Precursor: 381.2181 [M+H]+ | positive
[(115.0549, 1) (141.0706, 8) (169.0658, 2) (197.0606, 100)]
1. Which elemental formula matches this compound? C23H28N2O3
2. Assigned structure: O=C(c1ccc(Oc2ccccc2)cc1)N1CCN(CC2CCOCC2)CC1
3. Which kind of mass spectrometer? Bruker timsTOF Pro 2
4. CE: 40 eV
5. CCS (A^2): 205.4
